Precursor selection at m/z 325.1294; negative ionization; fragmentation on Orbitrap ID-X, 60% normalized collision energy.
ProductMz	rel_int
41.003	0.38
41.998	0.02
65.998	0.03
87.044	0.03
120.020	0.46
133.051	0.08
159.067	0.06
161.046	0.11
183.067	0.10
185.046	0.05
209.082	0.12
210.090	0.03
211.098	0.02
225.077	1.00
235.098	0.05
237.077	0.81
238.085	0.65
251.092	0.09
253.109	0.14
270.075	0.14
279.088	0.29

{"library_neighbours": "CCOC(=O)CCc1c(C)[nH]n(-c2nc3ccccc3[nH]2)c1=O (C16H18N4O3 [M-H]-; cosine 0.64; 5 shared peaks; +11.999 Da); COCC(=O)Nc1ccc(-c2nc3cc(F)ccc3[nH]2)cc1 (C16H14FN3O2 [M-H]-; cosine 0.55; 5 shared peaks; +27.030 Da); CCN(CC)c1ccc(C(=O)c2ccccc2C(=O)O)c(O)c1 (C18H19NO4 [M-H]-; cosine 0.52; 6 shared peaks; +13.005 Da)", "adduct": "[M-H]-", "neutral_mass": "326.1379", "formula": "C17H18N4O3", "smiles": "CCOC(=O)CCc1c(C)nc2nc(-c3ccccc3)[nH]n2c1=O"}
